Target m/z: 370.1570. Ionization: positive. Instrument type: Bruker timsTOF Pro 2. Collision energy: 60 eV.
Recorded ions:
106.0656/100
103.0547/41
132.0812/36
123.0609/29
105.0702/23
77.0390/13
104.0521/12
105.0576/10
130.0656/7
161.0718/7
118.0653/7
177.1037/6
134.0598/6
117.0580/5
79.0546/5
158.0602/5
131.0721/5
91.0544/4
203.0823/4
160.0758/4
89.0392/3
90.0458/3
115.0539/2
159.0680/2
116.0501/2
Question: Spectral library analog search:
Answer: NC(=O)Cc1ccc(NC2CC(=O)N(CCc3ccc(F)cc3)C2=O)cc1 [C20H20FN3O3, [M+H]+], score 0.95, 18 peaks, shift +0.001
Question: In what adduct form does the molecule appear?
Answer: [M+H]+
Question: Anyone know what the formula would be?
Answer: C20H20FN3O3
Question: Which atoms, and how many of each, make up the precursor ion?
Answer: C20H21FN3O3+
Question: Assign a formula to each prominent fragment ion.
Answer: 132.0812 C9H10N+, 123.0609 C8H8F+, 106.0656 C7H8N+, 105.0702 C8H9+, 103.0547 C8H7+
Question: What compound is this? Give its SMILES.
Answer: NC(=O)Cc1ccc(NC2CC(=O)N(CCc3ccccc3F)C2=O)cc1
